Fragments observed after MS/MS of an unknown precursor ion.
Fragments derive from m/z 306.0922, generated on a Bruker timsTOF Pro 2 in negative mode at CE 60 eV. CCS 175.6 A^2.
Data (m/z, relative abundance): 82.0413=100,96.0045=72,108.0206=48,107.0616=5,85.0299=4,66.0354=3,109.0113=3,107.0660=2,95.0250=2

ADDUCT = [M-H]-
NEUTRAL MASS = 307.0991
FORMULA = C14H17N3O3S
RDBE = 8
SMILES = CC(C(=O)Nc1ccn(C(C)(C)C(=O)O)n1)c1cccs1
